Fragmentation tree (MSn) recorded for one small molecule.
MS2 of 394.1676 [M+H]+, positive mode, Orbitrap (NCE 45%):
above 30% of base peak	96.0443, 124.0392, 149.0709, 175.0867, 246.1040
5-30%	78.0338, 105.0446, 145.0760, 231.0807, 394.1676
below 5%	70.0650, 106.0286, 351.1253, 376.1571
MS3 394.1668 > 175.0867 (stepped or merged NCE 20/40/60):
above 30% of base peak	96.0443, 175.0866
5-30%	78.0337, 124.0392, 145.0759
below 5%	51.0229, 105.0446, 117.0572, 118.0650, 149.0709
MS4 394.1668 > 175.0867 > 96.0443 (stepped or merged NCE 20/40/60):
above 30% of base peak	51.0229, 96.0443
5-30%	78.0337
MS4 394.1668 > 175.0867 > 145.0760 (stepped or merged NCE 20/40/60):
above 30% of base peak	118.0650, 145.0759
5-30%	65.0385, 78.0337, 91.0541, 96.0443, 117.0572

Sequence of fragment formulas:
C21H21FN5O2+ -(C11H10FN3O)-> C10H11N2O+ -(C5H5N)-> C5H6NO+
C21H21FN5O2+ -(C11H10FN3O)-> C10H11N2O+ -(CH2O)-> C9H9N2+
- Which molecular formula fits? C21H20FN5O2
- Deduced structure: COc1ccc(-c2ncnc(N3CCN(C(=O)c4ccccn4)CC3)c2F)cc1
